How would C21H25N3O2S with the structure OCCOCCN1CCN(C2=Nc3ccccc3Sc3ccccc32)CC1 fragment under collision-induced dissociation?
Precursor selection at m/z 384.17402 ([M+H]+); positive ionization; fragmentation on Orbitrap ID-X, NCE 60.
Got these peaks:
45.03350:5%
70.06500:7%
177.05739:2%
183.02620:2%
196.07570:2%
201.03687:3%
209.02933:5%
210.03703:39%
219.09163:4%
221.10718:100%
228.04771:3%
247.12260:29%
253.07903:25%
279.09491:7%
